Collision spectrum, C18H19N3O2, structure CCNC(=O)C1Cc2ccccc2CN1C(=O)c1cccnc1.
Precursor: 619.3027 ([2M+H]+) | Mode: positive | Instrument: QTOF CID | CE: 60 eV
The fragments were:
strong (>30%): 106.029 [C6H4NO+] 237.103 [C15H13N2O+]
medium (5-30%): 132.081 [C9H10N+]
weak (<5%): 78.035 [C5H4N+]
